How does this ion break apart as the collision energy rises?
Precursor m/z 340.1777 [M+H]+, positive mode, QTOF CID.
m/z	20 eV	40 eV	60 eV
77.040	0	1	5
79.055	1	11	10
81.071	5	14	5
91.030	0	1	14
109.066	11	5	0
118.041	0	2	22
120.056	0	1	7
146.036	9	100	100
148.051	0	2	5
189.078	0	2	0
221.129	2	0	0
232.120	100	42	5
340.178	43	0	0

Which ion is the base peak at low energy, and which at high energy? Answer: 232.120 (C11H14N5O+) and 146.036 (C7H4N3O+), respectively.
Fragments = 232.120 C11H14N5O+, 146.036 C7H4N3O+, 118.041 C6H4N3+, 109.066 C7H9O+, 91.030 C5H3N2+, 81.071 C6H9+, 79.055 C6H7+
Formula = C18H21N5O2
Smiles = O=C(c1cnc2cccnn12)N1CCN(C(=O)C2CC23CCC3)CC1
Name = 1-{imidazo[1,2-b]pyridazine-3-carbonyl}-4-{spiro[2.3]hexane-1-carbonyl}piperazine
